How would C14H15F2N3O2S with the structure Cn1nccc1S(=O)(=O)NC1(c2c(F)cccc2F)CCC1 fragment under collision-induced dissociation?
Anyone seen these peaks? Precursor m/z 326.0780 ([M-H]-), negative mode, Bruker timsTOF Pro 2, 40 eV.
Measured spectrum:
Large (> 30 %): 93.0135 / 113.0196
Medium (5–30 %): 120.0547 / 145.0083 / 212.0515
CCS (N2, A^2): 171.7
